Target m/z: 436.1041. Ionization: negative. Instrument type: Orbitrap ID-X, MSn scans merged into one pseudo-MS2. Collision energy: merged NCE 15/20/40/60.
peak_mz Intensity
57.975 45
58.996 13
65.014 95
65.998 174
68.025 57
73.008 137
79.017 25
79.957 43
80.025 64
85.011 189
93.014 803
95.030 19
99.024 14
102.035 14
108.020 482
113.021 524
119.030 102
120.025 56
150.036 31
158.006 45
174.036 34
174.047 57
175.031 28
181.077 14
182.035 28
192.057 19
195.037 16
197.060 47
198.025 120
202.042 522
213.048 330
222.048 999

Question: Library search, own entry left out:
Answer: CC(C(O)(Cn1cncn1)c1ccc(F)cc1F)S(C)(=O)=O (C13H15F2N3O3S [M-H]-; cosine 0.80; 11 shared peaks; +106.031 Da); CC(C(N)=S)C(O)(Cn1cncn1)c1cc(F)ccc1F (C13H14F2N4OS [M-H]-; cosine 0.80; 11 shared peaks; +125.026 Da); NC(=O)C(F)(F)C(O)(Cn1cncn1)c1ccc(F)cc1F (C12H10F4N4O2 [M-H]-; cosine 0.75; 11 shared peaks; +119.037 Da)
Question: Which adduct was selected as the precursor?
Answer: [M-H]-
Question: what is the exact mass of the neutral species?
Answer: 437.1122
Question: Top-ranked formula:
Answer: C22H17F2N5OS
Question: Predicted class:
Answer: Benzenoids > Benzene and substituted derivatives > Phenylpropanes
Question: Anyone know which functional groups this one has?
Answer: alcohol; nitrile; benzene ring; thiazole; aryl fluoride
Question: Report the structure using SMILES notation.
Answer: c1cc(-c2csc(C(C)C(O)(Cn3cncn3)c3cc(F)ccc3F)n2)ccc1C#N
Question: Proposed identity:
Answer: Isavuconazole
